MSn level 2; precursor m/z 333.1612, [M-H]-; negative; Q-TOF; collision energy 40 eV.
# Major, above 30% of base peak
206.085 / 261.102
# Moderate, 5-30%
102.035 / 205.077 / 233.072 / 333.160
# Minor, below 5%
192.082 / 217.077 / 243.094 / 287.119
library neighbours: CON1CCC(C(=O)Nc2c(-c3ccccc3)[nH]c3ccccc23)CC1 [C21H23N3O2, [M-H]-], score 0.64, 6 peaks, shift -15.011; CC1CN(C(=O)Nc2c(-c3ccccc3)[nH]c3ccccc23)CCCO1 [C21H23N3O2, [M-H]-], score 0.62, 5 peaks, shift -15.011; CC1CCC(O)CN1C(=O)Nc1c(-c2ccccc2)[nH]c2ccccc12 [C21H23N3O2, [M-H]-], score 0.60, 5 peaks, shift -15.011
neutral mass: 334.1681
candidate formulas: C21H22N2O2 (+1.0 ppm), C13H27ClN6S (-6.5 ppm), C14H27N2O5P (+8.1 ppm); 40 CHNOPSFCl formulas within 10 ppm
formula: C21H22N2O2
precursor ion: C21H21N2O2-
name: 3-ethoxy-N-(2-phenyl-1H-indol-3-yl)cyclobutane-1-carboxamide
smiles: CCOC1CC(C(=O)Nc2c(-c3ccccc3)[nH]c3ccccc23)C1
